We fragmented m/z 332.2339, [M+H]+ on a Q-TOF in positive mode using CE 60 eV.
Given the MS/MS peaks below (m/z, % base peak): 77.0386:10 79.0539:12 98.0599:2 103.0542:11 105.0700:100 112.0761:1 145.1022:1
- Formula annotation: C19H29N3O2
- Best-matching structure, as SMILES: CCC(Cc1ccc(C)cc1)N(C)C(=O)NC1CCC(=O)N(C)C1
- Any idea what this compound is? 3-methyl-1-(1-methyl-6-oxopiperidin-3-yl)-3-[1-(4-methylphenyl)butan-2-yl]urea
